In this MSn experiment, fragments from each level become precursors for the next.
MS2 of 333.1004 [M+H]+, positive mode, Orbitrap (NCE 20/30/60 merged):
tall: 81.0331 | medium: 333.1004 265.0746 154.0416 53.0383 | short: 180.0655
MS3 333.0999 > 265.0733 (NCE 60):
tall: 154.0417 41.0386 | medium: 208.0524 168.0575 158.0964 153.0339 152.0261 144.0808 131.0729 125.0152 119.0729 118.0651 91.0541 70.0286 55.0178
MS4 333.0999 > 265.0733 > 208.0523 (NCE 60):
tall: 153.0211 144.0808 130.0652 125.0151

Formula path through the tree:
C17H18ClN2O3+ -(C4H4O)-> C13H14ClN2O2+ -(C2H3NO)-> C11H11ClNO+
FORMULA	C17H17ClN2O3
SMILES	c1(Cl)cc(N2CC(C(=O)NCc3ccco3)CC2=O)ccc1C
